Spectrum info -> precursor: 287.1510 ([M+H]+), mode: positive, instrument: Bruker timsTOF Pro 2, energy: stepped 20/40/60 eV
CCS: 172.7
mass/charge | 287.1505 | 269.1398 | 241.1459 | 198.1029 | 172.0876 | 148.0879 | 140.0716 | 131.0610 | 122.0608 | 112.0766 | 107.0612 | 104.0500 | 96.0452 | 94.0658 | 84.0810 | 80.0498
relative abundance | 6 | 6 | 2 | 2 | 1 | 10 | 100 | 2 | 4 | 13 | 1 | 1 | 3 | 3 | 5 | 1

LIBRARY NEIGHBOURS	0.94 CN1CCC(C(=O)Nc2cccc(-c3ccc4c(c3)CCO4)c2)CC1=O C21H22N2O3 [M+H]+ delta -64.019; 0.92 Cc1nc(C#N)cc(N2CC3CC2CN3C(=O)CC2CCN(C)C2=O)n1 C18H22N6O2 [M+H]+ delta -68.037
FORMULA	C15H18N4O2
PRECURSOR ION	C15H19N4O2+
FRAGMENTS	269.1398 C15H17N4O+; 148.0879 C8H10N3+; 140.0716 C7H10NO2+; 112.0766 C6H10NO+; 84.0810 C5H10N+
SMILES	Cc1n[nH]c2cc(NC(=O)CC3CCN(C)C3=O)ccc12
